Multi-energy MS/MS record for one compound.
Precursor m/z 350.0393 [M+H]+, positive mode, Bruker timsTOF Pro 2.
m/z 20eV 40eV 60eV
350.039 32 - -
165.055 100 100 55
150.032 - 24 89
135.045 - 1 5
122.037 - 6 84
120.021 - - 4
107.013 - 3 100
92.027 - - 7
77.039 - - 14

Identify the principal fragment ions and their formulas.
165.055 C9H9O3+; 122.037 C7H6O2+; 77.039 C6H5+
Which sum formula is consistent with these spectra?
C16H16BrNO3
Propose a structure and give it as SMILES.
COc1cccc(OC)c1C(=O)Nc1ccc(Br)cc1C
